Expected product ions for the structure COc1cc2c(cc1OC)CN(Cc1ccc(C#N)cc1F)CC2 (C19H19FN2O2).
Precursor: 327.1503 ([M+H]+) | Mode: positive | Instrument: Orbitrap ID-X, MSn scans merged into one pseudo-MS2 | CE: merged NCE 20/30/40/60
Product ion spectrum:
tall (> 30 %) at m/z 107.029 [C7H4F+] 134.040 [C8H5FN+] 163.066 [C9H8FN2+] 164.083 [C10H12O2+] 165.091 [C10H13O2+] 179.107 [C11H15O2+] 327.150 [C19H20FN2O2+].
medium (5–30 %) at m/z 121.065 [C8H9O+].
